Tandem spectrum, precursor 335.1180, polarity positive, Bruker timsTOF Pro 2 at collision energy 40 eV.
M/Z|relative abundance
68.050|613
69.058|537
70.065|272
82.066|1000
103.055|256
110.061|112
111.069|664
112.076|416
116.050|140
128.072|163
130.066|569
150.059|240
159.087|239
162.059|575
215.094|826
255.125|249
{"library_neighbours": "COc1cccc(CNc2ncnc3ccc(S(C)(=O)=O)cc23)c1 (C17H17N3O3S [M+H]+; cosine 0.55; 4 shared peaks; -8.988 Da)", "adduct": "[M+H]+", "formula": "C15H18N4O3S", "fragments": "215.094 C11H11N4O+, 82.066 C5H8N+, 68.050 C4H6N+", "rdbe": "9", "smiles": "CS(=O)(=O)C1CCN(C(=O)Cn2cc(-c3ccccc3)nn2)C1"}
